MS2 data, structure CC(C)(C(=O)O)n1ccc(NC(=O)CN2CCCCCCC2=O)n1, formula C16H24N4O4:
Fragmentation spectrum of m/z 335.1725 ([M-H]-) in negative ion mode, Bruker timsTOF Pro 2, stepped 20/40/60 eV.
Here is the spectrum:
{108.0210, 2} <C4H2N3O->
{165.1037, 6} <C9H13N2O->
{183.1144, 75} <C9H15N2O2->
{249.1363, 12} <C12H17N4O2->
{291.1832, 24} <C15H23N4O2->
{335.1728, 100} <C16H23N4O4->
Collision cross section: 178.4
